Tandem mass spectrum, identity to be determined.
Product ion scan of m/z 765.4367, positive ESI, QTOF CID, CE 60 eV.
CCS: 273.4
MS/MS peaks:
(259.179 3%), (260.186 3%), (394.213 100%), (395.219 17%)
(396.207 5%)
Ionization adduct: [2M+Na]+. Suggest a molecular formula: C18H33N3O3S. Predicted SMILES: CC1CCCC(C)N1C(=O)CN1CCC(S(=O)(=O)N2CCCC2)CC1.
